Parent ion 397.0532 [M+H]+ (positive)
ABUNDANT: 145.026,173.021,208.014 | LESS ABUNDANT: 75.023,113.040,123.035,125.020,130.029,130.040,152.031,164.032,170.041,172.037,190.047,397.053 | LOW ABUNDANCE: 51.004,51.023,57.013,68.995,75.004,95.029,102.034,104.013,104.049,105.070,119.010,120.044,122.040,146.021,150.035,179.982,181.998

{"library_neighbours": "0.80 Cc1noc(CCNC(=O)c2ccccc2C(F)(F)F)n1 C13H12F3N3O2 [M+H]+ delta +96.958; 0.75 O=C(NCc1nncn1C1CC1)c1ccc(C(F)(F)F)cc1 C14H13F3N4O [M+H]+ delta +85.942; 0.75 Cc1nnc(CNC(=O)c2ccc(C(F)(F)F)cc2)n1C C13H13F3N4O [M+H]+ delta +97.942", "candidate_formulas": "C16H11ClF6N2O (-1.2 ppm), C11H17ClF3N2O6P (-1.4 ppm), C11H22FO8PS2 (-4.7 ppm); 118 CHNOPSFCl formulas within 5 ppm", "formula": "C16H11ClF6N2O", "fragments": "208.014 C8H6ClF3N+; 173.021 C8H4F3O+; 145.026 C7H4F3+", "class": "Trifluoromethylbenzenes", "smiles": "O=C(NCCc1ncc(C(F)(F)F)cc1Cl)c1ccccc1C(F)(F)F", "name": "Fluopyram", "instrument": "Orbitrap ID-X, MSn scans merged into one pseudo-MS2", "collision_energy": "stepped or merged NCE 20/30/40/60"}
